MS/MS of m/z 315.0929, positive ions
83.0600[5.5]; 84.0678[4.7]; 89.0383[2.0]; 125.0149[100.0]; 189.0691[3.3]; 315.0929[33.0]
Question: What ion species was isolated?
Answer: [M+H]+
Question: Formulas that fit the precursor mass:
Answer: C14H19ClN2O2S (+0.1 ppm), C9H16F2N4O4S (-1.3 ppm), C11H14N4O7 (-2.0 ppm), C11H17ClF2N2O4 (+3.6 ppm); 30 CHNOPSFCl formulas within 5 ppm
Question: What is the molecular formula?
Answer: C14H19ClN2O2S
Question: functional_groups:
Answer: tertiary amine; sulfonamide; benzene ring; piperazine; aryl chloride
Question: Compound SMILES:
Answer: O=S(=O)(C1CC1)N1CCN(Cc2ccc(Cl)cc2)CC1
Question: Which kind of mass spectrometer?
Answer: Orbitrap ID-X
Question: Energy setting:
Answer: stepped or merged NCE 20/30/60
